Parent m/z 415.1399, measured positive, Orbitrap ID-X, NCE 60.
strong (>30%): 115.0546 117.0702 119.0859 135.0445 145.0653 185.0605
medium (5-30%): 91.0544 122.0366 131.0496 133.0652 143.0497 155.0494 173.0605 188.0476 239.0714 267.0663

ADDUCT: [M+H]+
FORMULA: C22H22O8
PRECURSOR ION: C22H23O8+
FRAGMENTS: 185.0605 C12H9O2+, 145.0653 C10H9O+, 115.0546 C9H7+
RDBE: 12
CLASS: Podophyllotoxins
SMILES: COc1cc(C2c3cc4c(cc3C(O)C3COC(=O)C23)OCO4)cc(OC)c1OC
NAME: podophyllotoxin
